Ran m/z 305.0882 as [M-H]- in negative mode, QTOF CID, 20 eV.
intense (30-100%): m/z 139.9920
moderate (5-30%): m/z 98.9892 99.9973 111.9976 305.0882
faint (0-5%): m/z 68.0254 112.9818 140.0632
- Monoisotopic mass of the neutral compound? 306.0951
- What's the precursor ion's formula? C14H14FN4OS-
- How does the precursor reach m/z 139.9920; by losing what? C10H12FN
- So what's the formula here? C14H15FN4OS
- Unsaturation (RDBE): 9
- Identify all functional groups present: amide, thioether, benzene ring, aryl fluoride
- Suggested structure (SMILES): O=C(CSc1nnc[nH]1)N(Cc1ccccc1F)C1CC1
